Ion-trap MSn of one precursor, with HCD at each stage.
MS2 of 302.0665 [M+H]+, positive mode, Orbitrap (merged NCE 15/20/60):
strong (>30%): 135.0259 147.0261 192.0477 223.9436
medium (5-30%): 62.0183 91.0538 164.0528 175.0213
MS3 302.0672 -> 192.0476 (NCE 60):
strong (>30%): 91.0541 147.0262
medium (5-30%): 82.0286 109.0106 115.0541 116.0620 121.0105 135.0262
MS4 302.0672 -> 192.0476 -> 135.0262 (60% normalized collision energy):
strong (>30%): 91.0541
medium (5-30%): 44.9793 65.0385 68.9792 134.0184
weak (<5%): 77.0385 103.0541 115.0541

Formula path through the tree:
C16H16NOS2+ -(C6H6S)-> C10H10NOS+ -(C2H3NO)-> C8H7S+
FORMULA: C16H15NOS2
SMILES: O=C1NCCC1(Sc1ccccc1)Sc1ccccc1
